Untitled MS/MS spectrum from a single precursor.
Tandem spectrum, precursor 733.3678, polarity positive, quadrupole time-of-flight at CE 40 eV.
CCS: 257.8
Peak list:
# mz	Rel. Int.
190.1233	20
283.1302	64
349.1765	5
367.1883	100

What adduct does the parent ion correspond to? [2M+H]+. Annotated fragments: 367.1883 C19H23N6O2+, 283.1302 C14H15N6O+, 190.1233 C12H16NO+. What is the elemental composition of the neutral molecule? C19H22N6O2. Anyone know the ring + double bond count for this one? 12. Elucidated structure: CCC(C)C(=O)Nc1cccc(CNC(=O)c2nc3nccc(C)n3n2)c1.
